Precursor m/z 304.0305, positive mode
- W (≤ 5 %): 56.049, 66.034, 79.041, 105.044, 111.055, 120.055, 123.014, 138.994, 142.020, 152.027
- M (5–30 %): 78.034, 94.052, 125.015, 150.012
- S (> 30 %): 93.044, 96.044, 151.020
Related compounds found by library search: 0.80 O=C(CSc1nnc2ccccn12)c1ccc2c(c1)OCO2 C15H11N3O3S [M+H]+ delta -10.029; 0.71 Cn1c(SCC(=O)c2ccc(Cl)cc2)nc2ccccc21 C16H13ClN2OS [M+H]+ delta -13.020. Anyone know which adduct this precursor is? [M+H]+. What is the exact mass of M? 303.0233. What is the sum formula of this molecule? C14H10ClN3OS. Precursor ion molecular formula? C14H11ClN3OS+. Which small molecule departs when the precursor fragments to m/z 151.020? C8H6ClO. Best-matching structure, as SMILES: O=C(CSc1nnc2ccccn12)c1ccc(Cl)cc1. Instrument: Orbitrap ID-X. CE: NCE 60.
